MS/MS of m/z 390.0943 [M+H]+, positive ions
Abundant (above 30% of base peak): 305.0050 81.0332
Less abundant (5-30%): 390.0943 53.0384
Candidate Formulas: C18H19N3O3S2 (+0.6 ppm), C15H15ClF3N5O2 (+1.0 ppm), C15H20FN3O4S2 (-2.3 ppm), C13H20ClF3N3O3P (-3.3 ppm), C14H19ClF3NO6 (+4.4 ppm); 80 CHNOPSFCl formulas within 5 ppm
Formula: C18H19N3O3S2
Fragments: 305.0050 C13H9N2O3S2+, 81.0332 C5H5O+, 53.0384 C4H5+
Smiles: S(CC(=O)NC1CCCC1)c1nc2ccsc2c(=O)n1Cc1ccco1
Instrument: Orbitrap ID-X, MSn scans merged into one pseudo-MS2
Collision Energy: NCE 15/20/40/60 merged
